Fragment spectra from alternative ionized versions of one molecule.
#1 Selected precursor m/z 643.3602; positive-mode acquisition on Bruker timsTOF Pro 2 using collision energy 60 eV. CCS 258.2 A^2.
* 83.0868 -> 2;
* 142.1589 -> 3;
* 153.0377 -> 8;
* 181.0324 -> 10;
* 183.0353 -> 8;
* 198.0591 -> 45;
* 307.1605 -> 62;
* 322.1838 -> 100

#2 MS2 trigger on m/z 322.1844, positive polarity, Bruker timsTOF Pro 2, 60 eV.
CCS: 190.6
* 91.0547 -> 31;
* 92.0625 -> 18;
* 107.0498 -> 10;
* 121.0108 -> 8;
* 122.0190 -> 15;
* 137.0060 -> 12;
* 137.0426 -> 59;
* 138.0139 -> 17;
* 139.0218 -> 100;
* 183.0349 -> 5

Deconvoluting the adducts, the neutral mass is 321.1765 from 643.3602 as [2M+H]+, 321.1771 from 322.1844 as [M+H]+.
Composition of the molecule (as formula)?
C18H27NO2S
Fragment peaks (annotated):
from the [2M+H]+ precursor, 322.1838 C18H28NO2S+; 307.1605 C17H25NO2S+; 198.0591 C9H12NO2S+; 183.0353 C8H9NO2S+; 181.0324 C9H9O2S+
SMILES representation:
CS(=O)c1ccc(CC(=O)NCC2(C)CCCCCC2)cc1
